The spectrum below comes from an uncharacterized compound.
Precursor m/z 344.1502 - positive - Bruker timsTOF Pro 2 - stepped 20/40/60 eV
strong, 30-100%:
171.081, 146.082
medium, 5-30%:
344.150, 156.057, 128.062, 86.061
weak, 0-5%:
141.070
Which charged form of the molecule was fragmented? [M+H]+
Composition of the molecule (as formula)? C19H21NO5
Please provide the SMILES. COC(=O)C1CN(C(=O)Cc2cccc3ccc(OC)cc23)CCO1
